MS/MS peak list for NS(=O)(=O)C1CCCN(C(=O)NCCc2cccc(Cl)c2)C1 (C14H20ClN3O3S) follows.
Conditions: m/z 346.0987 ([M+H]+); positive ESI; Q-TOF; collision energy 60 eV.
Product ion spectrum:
strong (>30%): 84.0814 [C5H10N+]
medium (5-30%): 77.0397 [C6H5+] 103.0545 [C8H7+]
weak (<5%): 82.0656 [C5H8N+] 139.0317
CCS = 170.4
